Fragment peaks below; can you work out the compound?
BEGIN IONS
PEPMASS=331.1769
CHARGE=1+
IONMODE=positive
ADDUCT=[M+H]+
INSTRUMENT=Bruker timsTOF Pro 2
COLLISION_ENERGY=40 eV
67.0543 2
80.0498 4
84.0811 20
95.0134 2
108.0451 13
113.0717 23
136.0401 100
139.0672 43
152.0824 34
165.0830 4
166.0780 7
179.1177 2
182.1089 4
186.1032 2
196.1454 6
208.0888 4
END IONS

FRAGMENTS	196.1454 C10H18N3O+; 152.0824 C7H10N3O+; 136.0401 C7H6NO2+; 113.0717 C5H9N2O+; 108.0451 C6H6NO+; 84.0811 C5H10N+; 80.0498 C5H6N+
FORMULA	C17H22N4O3
RDBE	9
SMILES	CCn1cc(OC2CCCC2NC(=O)c2ccc(O)nc2C)cn1
NAME	N-[(1S,2R)-2-[(1-ethyl-1H-pyrazol-4-yl)oxy]cyclopentyl]-6-hydroxy-2-methylpyridine-3-carboxamide
